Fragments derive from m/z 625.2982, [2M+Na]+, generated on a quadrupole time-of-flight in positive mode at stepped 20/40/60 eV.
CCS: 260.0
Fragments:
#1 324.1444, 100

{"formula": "C15H19N5O2"}
